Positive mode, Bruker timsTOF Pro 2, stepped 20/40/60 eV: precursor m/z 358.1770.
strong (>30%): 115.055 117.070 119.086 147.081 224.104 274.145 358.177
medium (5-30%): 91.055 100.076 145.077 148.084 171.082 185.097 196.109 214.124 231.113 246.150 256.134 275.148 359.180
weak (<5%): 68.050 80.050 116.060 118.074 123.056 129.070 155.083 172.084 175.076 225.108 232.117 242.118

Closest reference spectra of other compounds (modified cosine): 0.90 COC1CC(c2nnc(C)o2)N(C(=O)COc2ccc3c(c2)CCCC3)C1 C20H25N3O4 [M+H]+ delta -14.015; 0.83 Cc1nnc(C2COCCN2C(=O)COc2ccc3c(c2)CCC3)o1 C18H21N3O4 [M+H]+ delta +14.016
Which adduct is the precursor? [M+H]+
Mass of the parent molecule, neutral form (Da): 357.1689
Formulas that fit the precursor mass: C10H25FN7O4P (+2.1 ppm), C19H23N3O4 (+2.4 ppm), C15H27F3NO3P (+4.6 ppm), C13H32N3O2PS2 (+6.6 ppm), C14H21F2N7O2 (-7.7 ppm); 53 CHNOPSFCl formulas within 10 ppm
What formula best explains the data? C19H23N3O4
Peak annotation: 274.145 C16H20NO3+, 224.104 C10H14N3O3+, 147.081 C10H11O+, 117.070 C9H9+, 115.055 C9H7+
Notable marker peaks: 91.055 = benzyl/tropylium
Assigned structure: COC1CC(c2nnc(C)o2)N(C(=O)COc2ccc3c(c2)CCC3)C1
